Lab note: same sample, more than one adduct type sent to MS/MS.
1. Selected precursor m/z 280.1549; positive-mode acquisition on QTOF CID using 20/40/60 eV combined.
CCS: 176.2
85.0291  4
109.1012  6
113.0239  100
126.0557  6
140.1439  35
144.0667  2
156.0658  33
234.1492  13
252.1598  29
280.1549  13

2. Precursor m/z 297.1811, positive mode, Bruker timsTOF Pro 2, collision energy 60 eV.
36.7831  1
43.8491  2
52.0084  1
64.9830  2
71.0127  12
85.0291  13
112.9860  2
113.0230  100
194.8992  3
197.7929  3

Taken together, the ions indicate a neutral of 296.1742 from 280.1549 as [M+H-NH3]+; 296.1738 from 297.1811 as [M+H]+.
{"formula": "C15H24N2O4", "fragments": "from the [M+H]+ precursor, 113.0230 C5H5O3+, 85.0291 C4H5O2+, 71.0127 C3H3O2+", "name": "2-[(carbamoylmethyl)(2-cyclohexylethyl)carbamoyl]cyclopropane-1-carboxylic acid", "smiles": "NC(=O)CN(CCC1CCCCC1)C(=O)C1CC1C(=O)O"}
